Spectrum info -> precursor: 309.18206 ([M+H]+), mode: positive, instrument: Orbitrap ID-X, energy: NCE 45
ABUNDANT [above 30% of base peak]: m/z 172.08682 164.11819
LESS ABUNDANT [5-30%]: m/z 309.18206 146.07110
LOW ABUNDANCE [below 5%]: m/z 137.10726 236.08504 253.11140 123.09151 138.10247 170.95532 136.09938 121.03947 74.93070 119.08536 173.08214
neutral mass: 308.1749
formula: C17H20N6
groups: aniline nitrogen; nitrile; pyridine; piperazine; pyrimidine
smiles: CCc1cc(N2CCN(c3cc(C#N)ccn3)CC2)nc(C)n1
